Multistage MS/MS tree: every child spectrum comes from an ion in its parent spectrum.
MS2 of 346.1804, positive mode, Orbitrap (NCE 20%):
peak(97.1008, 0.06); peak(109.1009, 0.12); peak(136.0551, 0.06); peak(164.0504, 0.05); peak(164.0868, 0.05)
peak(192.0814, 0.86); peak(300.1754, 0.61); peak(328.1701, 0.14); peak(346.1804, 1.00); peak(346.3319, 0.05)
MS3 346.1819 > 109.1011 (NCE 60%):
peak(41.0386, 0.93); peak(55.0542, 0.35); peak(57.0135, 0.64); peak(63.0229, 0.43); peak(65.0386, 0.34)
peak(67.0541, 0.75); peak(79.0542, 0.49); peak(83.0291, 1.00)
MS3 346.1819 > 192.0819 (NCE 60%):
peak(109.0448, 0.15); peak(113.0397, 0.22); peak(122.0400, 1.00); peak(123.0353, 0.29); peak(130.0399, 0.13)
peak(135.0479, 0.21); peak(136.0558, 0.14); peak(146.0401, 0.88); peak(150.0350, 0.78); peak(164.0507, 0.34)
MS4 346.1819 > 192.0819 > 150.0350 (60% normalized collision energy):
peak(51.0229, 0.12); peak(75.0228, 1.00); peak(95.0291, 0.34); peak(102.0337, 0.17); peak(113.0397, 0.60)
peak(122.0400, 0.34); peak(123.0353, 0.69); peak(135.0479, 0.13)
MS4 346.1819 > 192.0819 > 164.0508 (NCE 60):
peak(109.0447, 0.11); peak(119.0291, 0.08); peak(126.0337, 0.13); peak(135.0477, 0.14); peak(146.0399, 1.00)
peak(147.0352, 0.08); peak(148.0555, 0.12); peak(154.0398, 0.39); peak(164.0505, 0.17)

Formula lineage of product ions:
C20H25FNO3+ -(C12H12FNO3)-> C8H13+
C20H25FNO3+ -(C9H14O2)-> C11H11FNO+ -(C3H6)-> C8H5FNO+
C20H25FNO3+ -(C9H14O2)-> C11H11FNO+ -(C2H4)-> C9H7FNO+
adduct: [M+H]+
formula: C20H24FNO3
smiles: CC1CCc2cc(F)ccc2N1C(=O)C12CCC(C)(C(=O)O1)C2(C)C
name: 1-[(6-fluoro-2-methyl-3,4-dihydro-1(2H)-quinolinyl)carbonyl]-4,7,7-trimethyl-2-oxabicyclo[2.2.1]heptan-3-one
